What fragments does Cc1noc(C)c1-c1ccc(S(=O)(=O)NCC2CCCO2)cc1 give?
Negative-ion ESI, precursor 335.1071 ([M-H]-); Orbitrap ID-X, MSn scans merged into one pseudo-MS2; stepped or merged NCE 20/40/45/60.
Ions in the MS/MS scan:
64.9698 12 HO2S-
118.0661 100
130.0298 11
130.0662 23 C9H8N-
157.0531 54
171.0686 12
172.0766 53 C11H10NO-
173.0480 14
221.0147 10 C10H7NO3S-
249.0333 17 C11H9N2O3S-
294.0802 37 C14H16NO4S-
335.1070 87 C16H19N2O4S-
